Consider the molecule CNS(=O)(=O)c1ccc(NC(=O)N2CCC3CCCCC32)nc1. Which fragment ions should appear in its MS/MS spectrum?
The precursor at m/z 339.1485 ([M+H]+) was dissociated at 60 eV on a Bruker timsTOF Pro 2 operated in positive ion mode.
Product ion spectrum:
67.054|100 [C5H7+],79.054|37 [C6H7+],81.070|66 [C6H9+],107.086|21 [C8H11+],109.102|73 [C8H13+],120.032|29 [C6H4N2O+],142.078|61,152.107|22 [C9H14NO+]
